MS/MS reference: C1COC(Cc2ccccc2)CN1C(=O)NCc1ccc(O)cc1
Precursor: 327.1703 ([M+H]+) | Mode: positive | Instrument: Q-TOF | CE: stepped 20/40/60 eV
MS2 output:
strong [>30%]	91.055,107.050,117.070,178.123,204.103
medium [5-30%]	74.061,77.039,115.055,221.129,233.129,327.171
weak [<5%]	79.055,131.050,186.092
Collision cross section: 179.9
